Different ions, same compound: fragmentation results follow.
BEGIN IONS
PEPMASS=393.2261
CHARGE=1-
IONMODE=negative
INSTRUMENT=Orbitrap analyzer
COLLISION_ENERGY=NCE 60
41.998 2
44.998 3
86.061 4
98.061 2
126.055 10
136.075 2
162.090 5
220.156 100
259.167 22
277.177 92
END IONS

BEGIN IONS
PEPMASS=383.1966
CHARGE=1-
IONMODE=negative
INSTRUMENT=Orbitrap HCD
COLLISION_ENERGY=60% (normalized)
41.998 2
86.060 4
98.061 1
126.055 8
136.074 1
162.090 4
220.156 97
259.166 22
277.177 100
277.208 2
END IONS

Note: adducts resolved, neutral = 348.2279 from 393.2261 as [M+HCOO]-, 348.2272 from 383.1966 as [M+Cl]-.
What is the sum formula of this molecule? C17H28N6O2. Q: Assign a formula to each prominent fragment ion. from the [M+HCOO]- precursor, 277.177 C13H21N6O-; 126.055 C6H8NO2-; 86.061 C4H8NO-. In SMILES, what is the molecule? CCCC(=O)NCC(=O)Nc1c(C)nc(N2CCN(C)CC2)nc1C.
